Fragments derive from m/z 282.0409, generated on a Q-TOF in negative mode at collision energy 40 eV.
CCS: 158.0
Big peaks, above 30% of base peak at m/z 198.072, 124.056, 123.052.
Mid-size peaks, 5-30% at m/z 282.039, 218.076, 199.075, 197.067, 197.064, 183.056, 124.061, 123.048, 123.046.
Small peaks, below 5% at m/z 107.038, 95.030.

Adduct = [M-H]-
Formula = C13H11F2NO2S
Smiles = Cc1cccc(F)c1NS(=O)(=O)c1ccccc1F
